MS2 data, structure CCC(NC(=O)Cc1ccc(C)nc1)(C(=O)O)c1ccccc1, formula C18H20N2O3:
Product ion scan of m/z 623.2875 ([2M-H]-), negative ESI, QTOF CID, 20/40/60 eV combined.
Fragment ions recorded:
{(106.065, 33) <C7H8N->; (267.142, 20); (267.152, 88) <C17H19N2O->; (311.142, 100) <C18H19N2O3->}
CCS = 250.4
